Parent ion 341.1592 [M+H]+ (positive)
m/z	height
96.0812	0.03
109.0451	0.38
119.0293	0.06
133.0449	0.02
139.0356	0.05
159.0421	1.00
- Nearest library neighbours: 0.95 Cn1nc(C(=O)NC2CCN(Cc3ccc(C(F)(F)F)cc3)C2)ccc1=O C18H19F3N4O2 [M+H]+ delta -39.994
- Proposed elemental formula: C16H19F3N4O
- What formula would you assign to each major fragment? 159.0421 C8H6F3+; 119.0293 C8H4F+; 109.0451 C7H6F+
- Total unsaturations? 8
- What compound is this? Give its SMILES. OC1(Cn2ccnn2)CCCN(Cc2cccc(C(F)(F)F)c2)C1
- Name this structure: 3-[(1H-1,2,3-triazol-1-yl)methyl]-1-{[3-(trifluoromethyl)phenyl]methyl}piperidin-3-ol
- MS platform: Bruker timsTOF Pro 2
- Which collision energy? 60 eV
- CCS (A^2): 173.8
